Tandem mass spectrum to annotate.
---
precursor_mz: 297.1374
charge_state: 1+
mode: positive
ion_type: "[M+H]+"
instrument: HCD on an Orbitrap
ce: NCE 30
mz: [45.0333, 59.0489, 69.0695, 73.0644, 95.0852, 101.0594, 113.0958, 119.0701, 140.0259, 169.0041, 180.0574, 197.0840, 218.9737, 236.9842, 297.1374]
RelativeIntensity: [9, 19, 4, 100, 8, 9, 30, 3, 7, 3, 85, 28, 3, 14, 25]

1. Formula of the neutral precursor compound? C15H21ClN2O2
2. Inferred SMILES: COCC(C)C(=O)NC1CCN(c2ccc(Cl)cc2)C1
